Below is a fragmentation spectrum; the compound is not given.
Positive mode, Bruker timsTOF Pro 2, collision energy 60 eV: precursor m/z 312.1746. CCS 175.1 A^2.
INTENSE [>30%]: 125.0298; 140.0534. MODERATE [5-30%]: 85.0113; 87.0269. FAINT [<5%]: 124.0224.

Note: [M+H]+ assumed; M = 312.1746 - 1.0073 = 311.1673 Da.
Taking C15H25N3O2S from the 25 candidates at 10 ppm (+1.8 ppm error, RDBE 5).
Fragment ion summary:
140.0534 C7H10NS+, loss of C8H16N2O2
125.0298 C6H7NS+, loss of C9H19N2O2
Each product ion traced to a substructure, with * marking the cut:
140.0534 *C(C)c1ncc(CC)s1
The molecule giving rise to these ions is CCc1cnc(C(C)NC(=O)N2CCOC(C)(CC)C2)s1 (C15H25N3O2S).
